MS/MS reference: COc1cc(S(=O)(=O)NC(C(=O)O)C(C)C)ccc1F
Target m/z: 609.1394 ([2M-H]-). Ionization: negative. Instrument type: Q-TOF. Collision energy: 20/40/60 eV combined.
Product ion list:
m/z	Relative %
125.0410	10
189.0021	54
204.0128	22
304.0656	100
Ion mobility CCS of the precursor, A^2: 221.6
